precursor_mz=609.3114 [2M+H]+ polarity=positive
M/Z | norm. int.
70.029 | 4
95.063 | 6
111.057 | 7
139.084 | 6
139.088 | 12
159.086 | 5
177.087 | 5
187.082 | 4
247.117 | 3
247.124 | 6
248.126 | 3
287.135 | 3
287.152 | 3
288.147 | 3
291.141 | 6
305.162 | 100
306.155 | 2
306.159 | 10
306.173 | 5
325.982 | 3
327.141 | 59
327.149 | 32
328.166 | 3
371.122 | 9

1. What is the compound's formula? C15H20N4O3
2. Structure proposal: CC1CN(C(=O)Cc2noc(C3(C#N)CCCC3)n2)CCO1
3. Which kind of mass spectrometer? Bruker timsTOF Pro 2
4. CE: stepped 20/40/60 eV
5. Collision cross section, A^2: 241.0
